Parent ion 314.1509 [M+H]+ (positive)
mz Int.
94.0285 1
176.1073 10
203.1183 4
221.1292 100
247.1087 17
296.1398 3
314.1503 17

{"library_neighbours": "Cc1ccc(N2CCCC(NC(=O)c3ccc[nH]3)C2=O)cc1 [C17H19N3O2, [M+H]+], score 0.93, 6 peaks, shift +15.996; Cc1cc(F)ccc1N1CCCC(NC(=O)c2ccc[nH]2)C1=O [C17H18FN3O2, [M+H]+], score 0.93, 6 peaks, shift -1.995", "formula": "C17H19N3O3", "fragments": "247.1087 C13H15N2O3+, 221.1292 C12H17N2O2+, 176.1073 C11H14NO+", "smiles": "COc1ccccc1N1CCCC(NC(=O)c2ccc[nH]2)C1=O", "name": "N-[1-(2-methoxyphenyl)-2-oxopiperidin-3-yl]-1H-pyrrole-2-carboxamide", "instrument": "Bruker timsTOF Pro 2", "collision_energy": "20 eV", "ccs": "172.7"}
